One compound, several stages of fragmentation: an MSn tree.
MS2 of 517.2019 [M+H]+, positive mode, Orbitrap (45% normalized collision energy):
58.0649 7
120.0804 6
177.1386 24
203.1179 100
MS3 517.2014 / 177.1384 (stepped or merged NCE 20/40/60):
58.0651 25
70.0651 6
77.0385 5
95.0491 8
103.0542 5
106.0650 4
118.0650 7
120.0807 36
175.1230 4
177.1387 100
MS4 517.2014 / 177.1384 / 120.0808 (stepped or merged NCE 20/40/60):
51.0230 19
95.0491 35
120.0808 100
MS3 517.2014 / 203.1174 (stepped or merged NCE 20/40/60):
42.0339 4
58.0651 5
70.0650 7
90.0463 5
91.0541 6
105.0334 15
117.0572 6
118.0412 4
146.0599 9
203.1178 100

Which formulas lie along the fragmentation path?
C27H29N6O3S+, minus C16H12N4O3S gives C11H17N2+, minus C3H7N gives C8H10N+
C27H29N6O3S+, minus C15H14N4O2S gives C12H15N2O+
So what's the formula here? C27H28N6O3S. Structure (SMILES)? CN1CCN(c2ccc(C(=O)Nc3cc(-c4cccc(NS(=O)(=O)c5ccccc5)c4)[nH]n3)cc2)CC1. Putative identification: bpr1j-097.
